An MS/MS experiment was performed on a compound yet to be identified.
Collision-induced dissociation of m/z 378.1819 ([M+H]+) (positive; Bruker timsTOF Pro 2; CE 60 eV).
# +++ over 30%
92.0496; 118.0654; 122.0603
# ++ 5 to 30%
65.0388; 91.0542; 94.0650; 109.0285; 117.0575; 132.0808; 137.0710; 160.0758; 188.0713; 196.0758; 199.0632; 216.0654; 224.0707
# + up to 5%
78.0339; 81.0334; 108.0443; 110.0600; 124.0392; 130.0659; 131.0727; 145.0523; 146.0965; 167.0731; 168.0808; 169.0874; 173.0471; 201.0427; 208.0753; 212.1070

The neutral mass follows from [M+H]+ as 378.1819 - 1.0073 = 377.1746 Da.
Searched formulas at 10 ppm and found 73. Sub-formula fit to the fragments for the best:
C19H24FN3O4 -1.2 ppm, 96%
C22H23N3O3 +1.8 ppm, 96%
C12H21F2N9O3 +2.9 ppm, 96%
C16H24N7O2P +4.5 ppm, 95%
Candidate C22H23N3O3 preferred (+1.8 ppm, RDBE 13); candidates such as C19H24FN3O4 achieve the same coverage only with more heteroatom kinds.
How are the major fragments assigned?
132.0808 C9H10N+, loss of C13H14N2O3
122.0603 C7H8NO+, loss of C15H16N2O2
118.0654 C8H8N+, loss of C14H16N2O3
94.0650 C6H8N+, loss of C16H16N2O3
92.0496 C6H6N+, loss of C16H18N2O3
Putative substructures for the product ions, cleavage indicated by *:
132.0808 *N1c2ccccc2CC1C
122.0603 *Cc1cnccc1OC
118.0654 *C1Cc2ccccc2N1*
94.0650 *Cc1cnccc1*
Compound: COc1ccncc1CNC(=O)c1occc1CN1c2ccccc2CC1C; Formula: C22H23N3O3
